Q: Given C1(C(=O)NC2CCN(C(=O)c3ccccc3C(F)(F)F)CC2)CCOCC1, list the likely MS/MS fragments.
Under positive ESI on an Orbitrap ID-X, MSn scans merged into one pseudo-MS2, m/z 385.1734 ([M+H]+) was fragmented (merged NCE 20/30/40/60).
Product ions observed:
strong (>30%): 273.121 [C13H16F3N2O+] 173.021 [C8H4F3O+]
medium (5-30%): 385.174 [C19H24F3N2O3+] 256.094 [C13H13F3NO+] 236.088 [C13H12F2NO+] 182.041 [C9H6F2NO+] 145.026 [C7H4F3+] 130.029 [C8H4NO+] 85.065 [C5H9O+] 67.054 [C5H7+] 57.070 [C4H9+]
weak (<5%): 365.167 [C19H23F2N2O3+] 196.133 [C11H18NO2+] 123.035 113.040 84.081 [C5H10N+] 75.023 [C6H3+] 56.049 [C3H6N+] 55.054 [C4H7+] 43.018 [C2H3O+]
